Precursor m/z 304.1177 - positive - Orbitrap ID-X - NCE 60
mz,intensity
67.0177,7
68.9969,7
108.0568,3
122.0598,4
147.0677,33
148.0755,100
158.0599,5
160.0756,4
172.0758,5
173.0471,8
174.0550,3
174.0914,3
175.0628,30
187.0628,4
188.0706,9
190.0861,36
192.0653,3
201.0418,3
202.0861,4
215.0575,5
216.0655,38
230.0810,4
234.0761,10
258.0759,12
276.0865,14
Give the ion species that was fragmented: [M+H]+
Candidate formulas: C14H19F2NO2S (-0.1 ppm), C16H17NO5 (-0.8 ppm), C12H13F4N5 (-0.9 ppm), C7H19F2N7S2 (-2.4 ppm); 20 CHNOPSFCl formulas within 5 ppm
MolecularFormula: C16H17NO5
Composition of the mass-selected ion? C16H18NO5+
Annotate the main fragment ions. 276.0865 C14H14NO5+, 216.0655 C12H10NO3+, 190.0861 C11H12NO2+
Annotation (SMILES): c1(=O)cc(O)c(C(=O)OCC)c(C)n1-c1ccc(OC)cc1
